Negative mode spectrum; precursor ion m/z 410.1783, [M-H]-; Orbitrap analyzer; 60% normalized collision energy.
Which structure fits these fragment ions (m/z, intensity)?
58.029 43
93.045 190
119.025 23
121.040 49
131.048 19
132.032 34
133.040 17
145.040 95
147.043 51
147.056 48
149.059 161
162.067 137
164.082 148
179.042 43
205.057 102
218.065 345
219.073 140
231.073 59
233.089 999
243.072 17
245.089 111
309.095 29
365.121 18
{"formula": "C22H23F2N5O", "fragments": "233.089 C13H11F2N2-; 218.065 C12H8F2N2-; 164.082 C8H10N3O-; 149.059 C7H7N3O-; 93.045 C5H5N2-", "smiles": "CN(C)C(=O)c1cccnc1N1CCC(c2ncc(-c3ccc(F)c(F)c3)[nH]2)CC1"}
